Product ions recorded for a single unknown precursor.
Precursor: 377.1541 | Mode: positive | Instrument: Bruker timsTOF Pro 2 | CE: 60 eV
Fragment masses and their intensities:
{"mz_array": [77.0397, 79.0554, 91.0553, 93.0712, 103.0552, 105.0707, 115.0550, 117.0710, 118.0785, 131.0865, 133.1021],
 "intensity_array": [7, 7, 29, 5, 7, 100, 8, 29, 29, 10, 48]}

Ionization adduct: [M+H]+. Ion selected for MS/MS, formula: C19H25N2O4S+. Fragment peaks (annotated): 133.1021 C10H13+; 131.0865 C10H11+; 118.0785 C9H10+; 117.0710 C9H9+; 115.0550 C9H7+; 105.0707 C8H9+; 103.0552 C8H7+; 91.0553 C7H7+. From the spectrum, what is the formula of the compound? C19H24N2O4S. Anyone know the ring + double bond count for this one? 9. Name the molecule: N-cyclopropyl-5-(methylsulfamoyl)-N-{[4-(propan-2-yl)phenyl]methyl}furan-3-carboxamide. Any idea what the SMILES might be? CNS(=O)(=O)c1cc(C(=O)N(Cc2ccc(C(C)C)cc2)C2CC2)co1.
